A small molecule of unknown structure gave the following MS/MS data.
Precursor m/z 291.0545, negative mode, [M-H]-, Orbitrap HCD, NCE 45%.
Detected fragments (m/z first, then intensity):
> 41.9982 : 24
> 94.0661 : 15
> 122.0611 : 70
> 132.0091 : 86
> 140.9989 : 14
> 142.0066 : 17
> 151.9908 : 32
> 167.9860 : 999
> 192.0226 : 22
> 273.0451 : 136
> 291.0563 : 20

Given [M-H]-, one obtains M = 291.0545 + 1.0073 = 292.0618 Da.
Mass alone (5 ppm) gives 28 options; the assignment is C14H13ClN2O3, error +1.0 ppm, RDBE 9.
The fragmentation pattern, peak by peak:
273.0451 C14H10ClN2O2-, loss of water (H2O)
167.9860 C7H3ClNO2-, loss of C7H9NO
151.9908 C7H3ClNO-, loss of C7H9NO2
132.0091 C7H2NO2-, loss of C7H10ClNO
122.0611 C7H8NO-, loss of C7H4ClNO2
Note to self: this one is CCc1cc(C(=O)Nc2ccc(Cl)cc2O)cc(=O)[nH]1, C14H13ClN2O3.
